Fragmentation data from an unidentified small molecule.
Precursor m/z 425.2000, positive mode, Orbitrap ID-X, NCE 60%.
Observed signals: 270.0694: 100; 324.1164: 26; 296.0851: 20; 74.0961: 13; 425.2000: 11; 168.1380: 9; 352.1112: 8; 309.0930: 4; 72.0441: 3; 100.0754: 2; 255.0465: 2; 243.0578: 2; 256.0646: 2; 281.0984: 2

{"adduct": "[M+H]+", "formula": "C23H28N4O2S", "smiles": "CCN(CC)C(=O)C1CCN(c2nc3ccc(-c4cccc(OC)c4)nc3s2)CC1", "name": "N,N-DIETHYL-1-[5-(3-METHOXYPHENYL)-[1,3]THIAZOLO[5,4-B]PYRIDIN-2-YL]PIPERIDINE-4-CARBOXAMIDE"}
